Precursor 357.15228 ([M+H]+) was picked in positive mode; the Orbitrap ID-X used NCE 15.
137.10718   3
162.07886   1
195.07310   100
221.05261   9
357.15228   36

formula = C19H18F2N4O
rdbe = 12
class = Haloquinolines
smiles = Cc1cc(NC(=O)Nc2ccc(N(C)C)cc2)c2cc(F)cc(F)c2n1
